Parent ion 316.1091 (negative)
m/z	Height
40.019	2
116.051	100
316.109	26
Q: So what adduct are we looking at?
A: [M-H]-
Q: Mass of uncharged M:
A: 317.1164
Q: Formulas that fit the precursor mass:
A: C19H15N3O2 (-0.2 ppm), C13H21Cl2N5 (-3.2 ppm), C8H18ClF2N7O2 (-4.7 ppm); 26 CHNOPSFCl formulas within 5 ppm
Q: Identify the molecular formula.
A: C19H15N3O2
Q: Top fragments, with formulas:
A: 116.051 C8H6N-
Q: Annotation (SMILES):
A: O=C(NCc1ccc(-c2ccoc2)nc1)c1c[nH]c2ccccc12
Q: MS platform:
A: Orbitrap ID-X, MSn scans merged into one pseudo-MS2
Q: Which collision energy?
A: NCE 20/40/45/60 merged
